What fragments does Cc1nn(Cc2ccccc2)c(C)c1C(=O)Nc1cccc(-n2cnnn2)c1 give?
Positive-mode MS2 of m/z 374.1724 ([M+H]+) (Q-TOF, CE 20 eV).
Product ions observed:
strong (>30%): 91.0545 123.0555 187.1236
medium (5-30%): 213.1026 346.1680
weak (<5%): 97.0763 224.1177 374.1729
Collision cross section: 186.1
